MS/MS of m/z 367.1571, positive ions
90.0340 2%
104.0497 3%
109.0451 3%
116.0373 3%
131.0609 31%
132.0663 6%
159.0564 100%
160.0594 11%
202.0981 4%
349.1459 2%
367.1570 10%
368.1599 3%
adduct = [M+H]+
neutral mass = 366.1492
formula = C20H19FN4O2
groups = amide, lactam, benzene ring, imidazole, aryl fluoride
smiles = Cn1cnc2cc(C(=O)NC3CCN(Cc4ccc(F)cc4)C3=O)ccc21
instrument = Bruker timsTOF Pro 2
collision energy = stepped 20/40/60 eV
ccs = 192.6
